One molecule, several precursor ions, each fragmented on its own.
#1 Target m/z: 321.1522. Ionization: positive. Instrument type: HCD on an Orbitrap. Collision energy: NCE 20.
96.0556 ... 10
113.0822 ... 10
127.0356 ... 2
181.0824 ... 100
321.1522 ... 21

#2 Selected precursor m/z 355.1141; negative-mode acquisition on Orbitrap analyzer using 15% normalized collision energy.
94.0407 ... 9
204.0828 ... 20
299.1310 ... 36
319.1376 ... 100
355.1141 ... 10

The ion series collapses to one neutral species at 320.1449 from 321.1522 as [M+H]+; 320.1447 from 355.1141 as [M+Cl]-.
Q: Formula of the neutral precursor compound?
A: C16H18F2N4O
Q: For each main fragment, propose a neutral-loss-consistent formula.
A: from the [M+Cl]- precursor, 319.1376 C16H17F2N4O-; 299.1310 C16H16FN4O-; 204.0828 C12H11FNO-; 94.0407 C4H4N3-
Q: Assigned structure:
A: CC(NC(=O)C1(c2ccc(F)cc2F)CCCC1)c1ncn[nH]1
